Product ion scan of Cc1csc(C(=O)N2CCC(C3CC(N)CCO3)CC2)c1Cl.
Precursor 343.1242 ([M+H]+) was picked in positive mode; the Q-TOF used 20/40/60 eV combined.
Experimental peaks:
130.9723 : 36 (C5H4ClS+); 158.9674 : 999 (C6H4ClOS+); 254.0408 : 21 (C12H13ClNOS+); 272.0516 : 129 (C12H15ClNO2S+); 296.0878 : 20 (C15H19ClNOS+)
326.0985 : 311 (C16H21ClNO2S+); 343.1252 : 627 (C16H24ClN2O2S+)
